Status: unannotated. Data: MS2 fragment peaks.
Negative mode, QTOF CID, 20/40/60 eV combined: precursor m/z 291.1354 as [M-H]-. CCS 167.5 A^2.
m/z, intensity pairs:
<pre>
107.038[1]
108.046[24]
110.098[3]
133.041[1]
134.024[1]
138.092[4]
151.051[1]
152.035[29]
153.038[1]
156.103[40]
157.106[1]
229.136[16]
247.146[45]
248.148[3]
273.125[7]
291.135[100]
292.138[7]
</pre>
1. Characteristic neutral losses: CO2 (carbon dioxide) to 247.146
2. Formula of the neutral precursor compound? C15H20N2O4
3. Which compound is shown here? 3-[1-(6-methyl-2-oxo-1,2-dihydropyridine-3-carbonyl)piperidin-2-yl]propanoic acid
4. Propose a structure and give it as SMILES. Cc1ccc(C(=O)N2CCCCC2CCC(=O)O)c(=O)[nH]1
